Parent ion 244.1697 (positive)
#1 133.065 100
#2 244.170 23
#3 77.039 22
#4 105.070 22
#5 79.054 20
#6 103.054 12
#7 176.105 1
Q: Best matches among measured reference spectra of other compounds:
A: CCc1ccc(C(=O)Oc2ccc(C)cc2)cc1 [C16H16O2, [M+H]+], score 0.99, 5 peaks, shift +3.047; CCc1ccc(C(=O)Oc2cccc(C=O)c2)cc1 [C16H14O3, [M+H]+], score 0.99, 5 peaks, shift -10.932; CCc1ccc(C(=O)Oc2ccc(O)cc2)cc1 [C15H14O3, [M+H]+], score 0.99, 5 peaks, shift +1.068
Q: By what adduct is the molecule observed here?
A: [M+H-NH3]+
Q: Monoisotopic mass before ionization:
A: 260.1889
Q: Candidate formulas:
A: C16H24N2O (+0.4 ppm), C13H25FN2O2 (-4.0 ppm), C15H29ClO (-6.6 ppm); 5 CHNOPSFCl formulas within 10 ppm
Q: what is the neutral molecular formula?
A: C16H24N2O
Q: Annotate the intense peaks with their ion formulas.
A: 133.065 C9H9O+, 105.070 C8H9+, 103.054 C8H7+, 79.054 C6H7+, 77.039 C6H5+
Q: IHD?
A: 6
Q: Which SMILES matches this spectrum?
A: c1cc(C(=O)N2CCCC(C(C)N)C2)ccc1CC
Q: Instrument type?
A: Bruker timsTOF Pro 2
Q: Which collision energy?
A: stepped 20/40/60 eV
Q: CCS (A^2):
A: 156.2
